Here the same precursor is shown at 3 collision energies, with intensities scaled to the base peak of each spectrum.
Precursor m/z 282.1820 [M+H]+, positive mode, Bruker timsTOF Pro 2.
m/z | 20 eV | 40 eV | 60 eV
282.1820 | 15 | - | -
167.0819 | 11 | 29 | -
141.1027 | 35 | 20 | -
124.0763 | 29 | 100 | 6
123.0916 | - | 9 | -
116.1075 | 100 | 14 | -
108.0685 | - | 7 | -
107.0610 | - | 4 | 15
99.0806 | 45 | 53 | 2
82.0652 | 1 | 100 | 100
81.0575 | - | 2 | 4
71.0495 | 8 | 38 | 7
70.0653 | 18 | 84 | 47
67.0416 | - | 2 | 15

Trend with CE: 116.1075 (C6H14NO+) dominant early, 82.0652 (C5H8N+) dominant late.
Question: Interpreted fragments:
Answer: 167.0819 C8H11N2O2+; 141.1027 C7H13N2O+; 124.0763 C7H10NO+; 116.1075 C6H14NO+; 107.0610 C6H7N2+; 99.0806 C6H11O+; 82.0652 C5H8N+; 71.0495 C4H7O+
Question: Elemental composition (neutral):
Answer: C14H23N3O3
Question: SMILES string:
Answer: CCOC1CC(NC(=O)NCCc2c(C)noc2C)C1
